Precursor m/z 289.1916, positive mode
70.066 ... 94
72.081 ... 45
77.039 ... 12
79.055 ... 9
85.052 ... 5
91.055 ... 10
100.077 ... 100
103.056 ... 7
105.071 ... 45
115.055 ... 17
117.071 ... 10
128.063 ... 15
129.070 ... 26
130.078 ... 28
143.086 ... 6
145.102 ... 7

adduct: [M+H]+
formula: C17H24N2O2
precursor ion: C17H25N2O2+
rdbe: 7
smiles: Cc1ccccc1CC1CN(C(=O)C2CN(C)CCO2)C1
instrument: Bruker timsTOF Pro 2
collision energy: 60 eV
ccs: 172.1
